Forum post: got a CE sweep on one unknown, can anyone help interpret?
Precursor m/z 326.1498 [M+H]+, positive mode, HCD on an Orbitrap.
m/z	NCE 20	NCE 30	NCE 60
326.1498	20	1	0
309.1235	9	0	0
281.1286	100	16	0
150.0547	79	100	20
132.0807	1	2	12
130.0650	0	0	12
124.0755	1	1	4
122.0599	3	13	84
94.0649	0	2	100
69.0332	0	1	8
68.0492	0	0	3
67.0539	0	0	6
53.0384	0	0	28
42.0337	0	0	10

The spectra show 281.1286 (C17H17N2O2+) as the strongest signal at low energy, with 94.0649 (C6H8N+) taking its place at high energy.
Fragments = 281.1286 C17H17N2O2+; 150.0547 C8H8NO2+; 132.0807 C9H10N+; 130.0650 C9H8N+; 122.0599 C7H8NO+; 94.0649 C6H8N+
Formula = C18H19N3O3
Name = (3S)-2-(2-cyclopropyl-4-methyl-1,3-oxazole-5-carbonyl)-1,2,3,4-tetrahydroisoquinoline-3-carboxamide
Smiles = Cc1nc(C2CC2)oc1C(=O)N1Cc2ccccc2CC1C(N)=O
